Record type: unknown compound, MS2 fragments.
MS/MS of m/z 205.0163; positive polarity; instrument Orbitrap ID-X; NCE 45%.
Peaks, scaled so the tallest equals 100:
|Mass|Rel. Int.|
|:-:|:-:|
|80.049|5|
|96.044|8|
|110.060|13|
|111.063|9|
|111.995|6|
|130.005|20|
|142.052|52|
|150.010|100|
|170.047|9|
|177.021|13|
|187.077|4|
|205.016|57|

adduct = [M+H-H2O]+
formula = C10H7ClN2O2
groups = carboxylic acid, pyridine, aryl chloride
smiles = O=C(O)c1cccn1-c1ncccc1Cl
